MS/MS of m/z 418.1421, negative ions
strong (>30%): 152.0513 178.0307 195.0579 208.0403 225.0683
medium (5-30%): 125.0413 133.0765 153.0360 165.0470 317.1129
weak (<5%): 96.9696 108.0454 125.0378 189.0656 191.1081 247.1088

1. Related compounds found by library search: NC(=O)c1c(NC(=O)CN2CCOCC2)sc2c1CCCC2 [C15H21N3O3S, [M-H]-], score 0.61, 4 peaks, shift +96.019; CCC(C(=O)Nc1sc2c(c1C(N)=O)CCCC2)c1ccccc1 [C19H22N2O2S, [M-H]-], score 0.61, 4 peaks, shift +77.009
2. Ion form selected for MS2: [M+HCOO]-
3. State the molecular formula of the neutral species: C19H20FN3O4
4. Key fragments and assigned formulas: 225.0683 C10H10FN2O3-; 195.0579 C9H8FN2O2-; 178.0307 C9H5FNO2-; 153.0360 C8H6FO2-; 152.0513 C8H7FNO-
5. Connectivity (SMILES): C(NC(=O)NC1CCOC1c1ccncc1)c1cc(F)cc2c1OCOC2
6. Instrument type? Bruker timsTOF Pro 2
7. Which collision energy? 40 eV
8. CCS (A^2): 196.9
